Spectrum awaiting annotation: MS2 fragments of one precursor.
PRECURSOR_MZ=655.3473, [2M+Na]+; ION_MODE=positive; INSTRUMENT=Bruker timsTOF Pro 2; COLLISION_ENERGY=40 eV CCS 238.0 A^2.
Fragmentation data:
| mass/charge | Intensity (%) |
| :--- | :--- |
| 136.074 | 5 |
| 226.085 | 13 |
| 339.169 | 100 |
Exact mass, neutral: 316.1787
Can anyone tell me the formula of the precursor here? C36H48N4NaO6+
Can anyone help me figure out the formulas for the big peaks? 339.169 C18H24N2NaO3+, 136.074 C6H11NNaO+
What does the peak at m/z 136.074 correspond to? C6H11NNaO+
What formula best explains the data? C18H24N2O3
Note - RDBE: 8
Functional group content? carboxylic acid; amide; benzene ring; indole
Which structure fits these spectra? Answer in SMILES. CCc1cccc2c(CC(=O)N(CC)CC(C)C(=O)O)c[nH]c12
